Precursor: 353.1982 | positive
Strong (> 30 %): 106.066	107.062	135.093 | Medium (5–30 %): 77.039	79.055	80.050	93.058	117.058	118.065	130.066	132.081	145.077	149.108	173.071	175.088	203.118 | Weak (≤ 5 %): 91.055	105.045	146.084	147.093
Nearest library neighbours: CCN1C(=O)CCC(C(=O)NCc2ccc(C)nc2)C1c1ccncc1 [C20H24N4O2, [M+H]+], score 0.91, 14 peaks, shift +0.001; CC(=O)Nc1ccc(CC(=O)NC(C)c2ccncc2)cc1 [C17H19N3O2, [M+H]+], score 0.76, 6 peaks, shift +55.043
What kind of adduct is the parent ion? [M+H]+
Formulas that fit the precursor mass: C20H24N4O2 (+2.8 ppm), C13H21FN10O (+7.2 ppm), C14H29ClN4O4 (+9.1 ppm), C14H29FN4O3S (-10.0 ppm); 39 CHNOPSFCl formulas within 10 ppm
Provide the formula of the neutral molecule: C20H24N4O2
Which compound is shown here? (2S,3S)-1-ethyl-N-[(3-methylpyridin-2-yl)methyl]-6-oxo-2-(pyridin-4-yl)piperidine-3-carboxamide
Structure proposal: CCN1C(=O)CCC(C(=O)NCc2ncccc2C)C1c1ccncc1
Which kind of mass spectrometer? Bruker timsTOF Pro 2
Energy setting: 60 eV
CCS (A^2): 182.2
